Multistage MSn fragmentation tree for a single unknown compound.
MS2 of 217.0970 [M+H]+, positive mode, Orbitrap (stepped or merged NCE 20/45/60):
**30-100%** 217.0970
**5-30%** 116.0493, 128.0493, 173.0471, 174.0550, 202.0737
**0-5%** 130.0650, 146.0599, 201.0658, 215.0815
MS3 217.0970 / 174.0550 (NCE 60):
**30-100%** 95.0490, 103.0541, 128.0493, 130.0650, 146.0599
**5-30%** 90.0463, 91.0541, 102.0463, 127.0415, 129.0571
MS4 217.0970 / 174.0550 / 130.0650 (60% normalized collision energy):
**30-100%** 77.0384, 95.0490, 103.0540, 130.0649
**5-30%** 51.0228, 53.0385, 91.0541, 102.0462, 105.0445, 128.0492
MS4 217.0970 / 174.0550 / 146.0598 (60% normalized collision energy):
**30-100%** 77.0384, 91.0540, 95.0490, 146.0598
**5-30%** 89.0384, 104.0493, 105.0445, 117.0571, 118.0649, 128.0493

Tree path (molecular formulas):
C12H13N2O2+, minus C2H5N gives C10H8NO2+, minus CO2 gives C9H8N+
C12H13N2O2+, minus C2H5N gives C10H8NO2+, minus CO gives C9H8NO+
1. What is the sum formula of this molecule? C12H12N2O2
2. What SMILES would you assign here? CN(C)c1cc(C(=O)O)c2ccccc2n1
3. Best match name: 2-(dimethylamino)quinoline-4-carboxylic acid
